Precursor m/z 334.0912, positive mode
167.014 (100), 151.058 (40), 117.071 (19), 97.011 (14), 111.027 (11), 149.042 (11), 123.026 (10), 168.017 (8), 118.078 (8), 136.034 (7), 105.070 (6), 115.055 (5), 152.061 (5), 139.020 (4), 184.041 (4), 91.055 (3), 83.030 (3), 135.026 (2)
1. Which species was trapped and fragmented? [M+H]+
2. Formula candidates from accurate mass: C17H16FNO3S (+1.3 ppm), C8H21FN5O2PS2 (-5.7 ppm), C10H16F4N3O3P (-7.9 ppm), C10H21FNO6PS (+8.4 ppm); 75 CHNOPSFCl formulas within 10 ppm
3. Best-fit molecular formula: C17H16FNO3S
4. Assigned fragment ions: 167.014 C8H4FO3+; 151.058 C9H11S+; 149.042 C9H9S+; 111.027 C6H7S+; 97.011 C5H5S+
5. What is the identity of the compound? 4-{4-ethyl-4H,5H,6H,7H-thieno[3,2-c]pyridine-5-carbonyl}-3-fluorobenzoic acid
6. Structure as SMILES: CCC1c2ccsc2CCN1C(=O)c1ccc(C(=O)O)cc1F
7. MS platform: Bruker timsTOF Pro 2
8. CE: 40 eV
9. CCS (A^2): 176.0
